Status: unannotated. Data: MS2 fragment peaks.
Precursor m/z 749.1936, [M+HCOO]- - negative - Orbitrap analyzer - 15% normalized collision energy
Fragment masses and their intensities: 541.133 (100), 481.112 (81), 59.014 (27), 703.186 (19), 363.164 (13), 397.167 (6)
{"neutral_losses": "CH2O2 (formic acid from the adduct) to 703.186", "formula": "C33H36O17", "smiles": "COc1c(C2OCC(OC(C)=O)C(OC(C)=O)C2OC(C)=O)c(O)cc2oc(-c3ccc(OC4OC(CO)C(O)C(O)C4O)cc3)cc(=O)c12"}
